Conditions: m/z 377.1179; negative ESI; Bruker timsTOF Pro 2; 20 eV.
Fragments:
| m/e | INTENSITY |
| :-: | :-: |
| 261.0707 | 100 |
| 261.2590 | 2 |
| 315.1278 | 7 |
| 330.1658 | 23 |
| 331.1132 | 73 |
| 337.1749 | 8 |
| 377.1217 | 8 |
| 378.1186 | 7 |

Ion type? [M+HCOO]-. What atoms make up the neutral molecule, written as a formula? C17H20N2O3S. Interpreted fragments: 331.1132 C17H19N2O3S-, 261.0707 C13H13N2O2S-. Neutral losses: CH2O2 (formic acid from the adduct) to 331.1132. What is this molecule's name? 2-{2-[(4-methylphenoxy)methyl]-1,3-thiazol-4-yl}-N-[(1s,3s)-3-hydroxycyclobutyl]acetamide. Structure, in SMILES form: Cc1ccc(OCc2nc(CC(=O)NC3CC(O)C3)cs2)cc1.
